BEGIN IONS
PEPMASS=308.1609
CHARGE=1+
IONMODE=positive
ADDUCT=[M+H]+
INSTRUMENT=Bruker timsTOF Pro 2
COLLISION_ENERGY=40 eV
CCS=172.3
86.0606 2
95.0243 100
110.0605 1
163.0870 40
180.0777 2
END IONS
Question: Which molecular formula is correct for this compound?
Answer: C15H21N3O4
Question: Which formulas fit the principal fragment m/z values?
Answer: 163.0870 C9H11N2O+, 95.0243 C4H3N2O+
Question: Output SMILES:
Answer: N1(C(=O)c2ccn(C3CCCC3)n2)CCOC(CC(=O)O)C1
